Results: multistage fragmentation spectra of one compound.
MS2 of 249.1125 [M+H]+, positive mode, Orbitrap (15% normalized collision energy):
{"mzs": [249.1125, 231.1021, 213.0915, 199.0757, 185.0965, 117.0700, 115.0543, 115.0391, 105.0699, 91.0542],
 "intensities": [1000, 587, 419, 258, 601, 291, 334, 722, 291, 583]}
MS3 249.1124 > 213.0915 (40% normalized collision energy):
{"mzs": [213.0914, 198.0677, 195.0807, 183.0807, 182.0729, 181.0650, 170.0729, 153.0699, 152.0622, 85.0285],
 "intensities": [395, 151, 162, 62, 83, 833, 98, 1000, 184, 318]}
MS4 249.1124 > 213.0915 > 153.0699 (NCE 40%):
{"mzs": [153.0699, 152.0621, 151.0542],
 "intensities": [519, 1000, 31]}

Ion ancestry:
C14H17O4+ -(H4O2)-> C14H13O2+ -(C2H4O2)-> C12H9+
Question: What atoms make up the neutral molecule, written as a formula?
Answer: C14H16O4
Question: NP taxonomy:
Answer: Shikimates and Phenylpropanoids / Styrylpyrones
Question: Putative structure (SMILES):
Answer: COC1=CC(=O)OC(CCc2ccccc2)C1O
Question: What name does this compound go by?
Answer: (+)-Dihydrokawain-5-ol
